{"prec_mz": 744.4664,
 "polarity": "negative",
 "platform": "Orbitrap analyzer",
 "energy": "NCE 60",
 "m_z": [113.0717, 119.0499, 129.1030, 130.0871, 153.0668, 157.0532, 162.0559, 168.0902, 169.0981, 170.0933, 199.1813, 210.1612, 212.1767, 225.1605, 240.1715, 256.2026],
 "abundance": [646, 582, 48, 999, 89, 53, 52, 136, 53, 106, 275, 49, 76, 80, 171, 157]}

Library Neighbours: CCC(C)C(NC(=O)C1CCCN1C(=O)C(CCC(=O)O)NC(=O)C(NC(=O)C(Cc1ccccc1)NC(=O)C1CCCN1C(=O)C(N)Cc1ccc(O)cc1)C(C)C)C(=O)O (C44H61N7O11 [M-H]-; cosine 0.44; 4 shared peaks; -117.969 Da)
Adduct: [M-H]-
Formula: C38H63N7O8
Fragments: 240.1715 C12H22N3O2-, 199.1813 C11H23N2O-, 130.0871 C6H12NO2-, 119.0499 C8H7O-, 113.0717 C5H9N2O-
Smiles: C(CN)CCC(N)C(=O)NC(C(=O)N1CCCC1C(=O)NC(Cc1ccc(O)cc1)C(=O)NC(C(=O)NC(CC(C)C)C(=O)O)C(C)CC)C(C)CC
Name: Neuromedin N
